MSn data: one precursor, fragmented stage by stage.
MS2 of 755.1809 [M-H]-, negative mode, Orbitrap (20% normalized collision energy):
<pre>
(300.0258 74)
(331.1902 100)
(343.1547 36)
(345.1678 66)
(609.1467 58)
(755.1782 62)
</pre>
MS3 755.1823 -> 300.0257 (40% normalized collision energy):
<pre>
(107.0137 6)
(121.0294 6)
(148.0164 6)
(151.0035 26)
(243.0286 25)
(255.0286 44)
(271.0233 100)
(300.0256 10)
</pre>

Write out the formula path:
C36H35O18- -(C21H27O11)-> C15H8O7-
formula	C36H36O18
class	Phenylpropanoids and polyketides > Flavonoids > Flavonoid glycosides
smiles	CC1OC(OCC2OC(Oc3c(-c4ccc(O)c(O)c4)oc4cc(O)cc(O)c4c3=O)C(O)C(O)C2OC(=O)C=Cc2ccc(O)cc2)C(O)C(O)C1O
name	Variabiloside E
main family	Rubiaceae
